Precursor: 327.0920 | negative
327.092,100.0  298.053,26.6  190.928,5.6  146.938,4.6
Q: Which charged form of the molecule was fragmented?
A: [M-H]-
Q: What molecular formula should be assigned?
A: C16H16N4O2S
Q: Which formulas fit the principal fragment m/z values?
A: 298.053 C14H10N4O2S-
Q: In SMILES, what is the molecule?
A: CCOc1ccc2nc(NC(=O)c3ncnc(C)c3C)sc2c1
Q: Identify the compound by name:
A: N-(6-Ethoxy-1,3-benzothiazol-2-yl)-5,6-dimethylpyrimidine-4-carboxamide
Q: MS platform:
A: Orbitrap ID-X
Q: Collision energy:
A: NCE 20%
